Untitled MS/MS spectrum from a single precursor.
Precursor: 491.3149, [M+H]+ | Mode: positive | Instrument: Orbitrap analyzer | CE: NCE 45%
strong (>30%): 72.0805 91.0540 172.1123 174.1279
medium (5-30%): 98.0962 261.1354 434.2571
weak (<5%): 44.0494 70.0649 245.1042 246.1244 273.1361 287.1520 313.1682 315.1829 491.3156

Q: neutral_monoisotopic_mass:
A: 490.3056
Q: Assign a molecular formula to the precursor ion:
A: C28H39N6O2+
Q: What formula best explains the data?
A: C28H38N6O2
Q: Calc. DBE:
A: 13
Q: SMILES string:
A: COc1cc2nc(N3CCCN(C)CC3)nc(NC3CCN(Cc4ccccc4)CC3)c2cc1OC
